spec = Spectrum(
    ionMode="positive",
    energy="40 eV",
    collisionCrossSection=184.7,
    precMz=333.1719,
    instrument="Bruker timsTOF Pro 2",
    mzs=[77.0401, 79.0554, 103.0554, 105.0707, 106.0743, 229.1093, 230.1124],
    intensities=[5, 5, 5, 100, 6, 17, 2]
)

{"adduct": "[M+H]+", "neutral_mass": "332.1637", "formula": "C20H20N4O", "fragments": "229.1093 C12H13N4O+, 105.0707 C8H9+, 103.0554 C8H7+, 79.0554 C6H7+, 77.0401 C6H5+", "smiles": "CCCc1nc2c3ccccc3n(Cc3ccc(C)cc3)c(=O)n2n1"}
